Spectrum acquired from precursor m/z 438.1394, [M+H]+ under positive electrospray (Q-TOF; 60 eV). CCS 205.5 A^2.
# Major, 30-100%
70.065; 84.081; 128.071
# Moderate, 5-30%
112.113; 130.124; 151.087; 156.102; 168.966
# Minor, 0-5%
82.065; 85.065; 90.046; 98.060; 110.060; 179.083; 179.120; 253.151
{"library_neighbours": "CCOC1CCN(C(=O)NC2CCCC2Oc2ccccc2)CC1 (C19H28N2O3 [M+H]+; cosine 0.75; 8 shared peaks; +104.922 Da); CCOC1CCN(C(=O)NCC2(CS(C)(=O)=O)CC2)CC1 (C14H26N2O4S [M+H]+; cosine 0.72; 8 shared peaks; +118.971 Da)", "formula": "C20H28BrN3O3", "diagnostic_ions": "84.081 = tetrahydropyridinium (piperidine type), 70.065 = pyrrolinium (proline/pyrrolidine immonium)", "smiles": "CCOC1CCN(C(=O)C2CCCN2C(=O)NCc2cccc(Br)c2)CC1"}
